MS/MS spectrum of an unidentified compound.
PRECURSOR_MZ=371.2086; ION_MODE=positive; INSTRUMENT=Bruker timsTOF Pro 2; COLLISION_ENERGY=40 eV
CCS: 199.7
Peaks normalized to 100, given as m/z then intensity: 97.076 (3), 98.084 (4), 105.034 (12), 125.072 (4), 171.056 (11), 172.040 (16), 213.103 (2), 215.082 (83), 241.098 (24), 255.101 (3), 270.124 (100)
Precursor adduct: [M+H]+. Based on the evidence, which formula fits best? C20H26N4O3. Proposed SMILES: CCN(CC)C(=O)CN1CCN(C(=O)c2cc(-c3ccccc3)on2)CC1.
